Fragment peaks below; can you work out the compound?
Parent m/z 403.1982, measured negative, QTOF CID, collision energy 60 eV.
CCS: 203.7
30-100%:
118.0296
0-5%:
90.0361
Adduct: [M+HCOO]-
Formula: C19H26N4O3
Smiles: C1CN(C(=O)C(C)(C)C)CCN1C(=O)NCCOc1ccc(C#N)cc1
